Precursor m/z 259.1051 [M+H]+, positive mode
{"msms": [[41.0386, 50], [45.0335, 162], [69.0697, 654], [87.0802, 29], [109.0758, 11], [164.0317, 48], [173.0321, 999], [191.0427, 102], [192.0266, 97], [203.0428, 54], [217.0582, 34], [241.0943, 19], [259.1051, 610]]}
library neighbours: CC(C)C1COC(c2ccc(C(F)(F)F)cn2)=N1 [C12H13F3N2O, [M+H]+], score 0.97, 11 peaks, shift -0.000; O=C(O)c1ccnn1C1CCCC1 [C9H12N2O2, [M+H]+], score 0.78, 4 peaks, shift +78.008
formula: C12H13F3N2O
fragments: 173.0321 C7H4F3N2+, 69.0697 C5H9+, 45.0335 C2H5O+
groups: pyridine, trifluoromethyl
smiles: CC(C)C1COC(c2cc(C(F)(F)F)ccn2)=N1
instrument: Orbitrap ID-X
collision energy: 30% (normalized)
